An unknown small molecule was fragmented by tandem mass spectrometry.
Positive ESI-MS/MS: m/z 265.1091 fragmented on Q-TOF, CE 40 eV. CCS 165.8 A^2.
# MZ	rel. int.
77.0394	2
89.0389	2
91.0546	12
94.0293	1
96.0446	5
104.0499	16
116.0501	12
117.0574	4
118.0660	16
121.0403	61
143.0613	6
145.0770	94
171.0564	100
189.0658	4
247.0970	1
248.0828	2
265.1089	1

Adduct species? [M+H]+. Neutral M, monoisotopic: 264.1011. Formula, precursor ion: C15H13N4O+. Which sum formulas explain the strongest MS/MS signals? 171.0564 C10H7N2O+, 145.0770 C9H9N2+, 143.0613 C9H7N2+, 121.0403 C6H5N2O+. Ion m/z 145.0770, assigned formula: C9H9N2+. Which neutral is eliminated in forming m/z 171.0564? C5H6N2. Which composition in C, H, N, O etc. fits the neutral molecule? C15H12N4O. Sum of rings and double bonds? 12. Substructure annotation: amide, benzene ring, pyridine, imidazole. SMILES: O=C(Nc1cccnc1)c1cn(-c2ccccc2)cn1.
